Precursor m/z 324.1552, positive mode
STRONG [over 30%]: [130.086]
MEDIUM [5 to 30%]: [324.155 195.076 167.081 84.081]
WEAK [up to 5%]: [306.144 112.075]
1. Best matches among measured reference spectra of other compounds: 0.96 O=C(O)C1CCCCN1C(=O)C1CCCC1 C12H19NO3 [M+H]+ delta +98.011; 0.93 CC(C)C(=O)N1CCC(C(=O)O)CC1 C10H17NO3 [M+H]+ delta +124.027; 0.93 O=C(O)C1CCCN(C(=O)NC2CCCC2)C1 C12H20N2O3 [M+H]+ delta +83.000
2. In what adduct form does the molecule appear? [M+H]+
3. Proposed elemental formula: C15H21N3O5
4. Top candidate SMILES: CC1(C(=O)O)CCN(C(=O)C2CCC3(CC2)NC(=O)NC3=O)C1
5. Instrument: Orbitrap ID-X
6. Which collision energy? 20% (normalized)
